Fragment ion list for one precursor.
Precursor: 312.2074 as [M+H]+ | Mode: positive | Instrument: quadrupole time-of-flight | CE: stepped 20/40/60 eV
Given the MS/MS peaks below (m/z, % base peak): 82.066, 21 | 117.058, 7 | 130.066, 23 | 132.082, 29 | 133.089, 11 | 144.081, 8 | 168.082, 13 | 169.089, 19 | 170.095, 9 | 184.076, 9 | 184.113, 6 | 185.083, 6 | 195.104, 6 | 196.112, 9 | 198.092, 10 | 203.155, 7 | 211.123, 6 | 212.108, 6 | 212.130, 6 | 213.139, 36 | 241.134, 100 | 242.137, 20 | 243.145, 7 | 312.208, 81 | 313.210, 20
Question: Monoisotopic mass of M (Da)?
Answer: 311.1998
Question: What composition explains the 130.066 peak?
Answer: C9H8N+
Question: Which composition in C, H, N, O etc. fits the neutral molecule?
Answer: C19H25N3O
Question: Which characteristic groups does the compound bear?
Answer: amide, secondary amine, tertiary amine, benzene ring, piperidine, pyrrolidine
Question: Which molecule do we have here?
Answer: 1-[(1S,5R)-2-azabicyclo[3.1.0]hexane-1-carbonyl]-4-[(pyrrolidin-1-yl)methyl]-2,3-dihydro-1H-indole
Question: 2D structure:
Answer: O=C(N1CCc2c(CN3CCCC3)cccc21)C12CC1CCN2
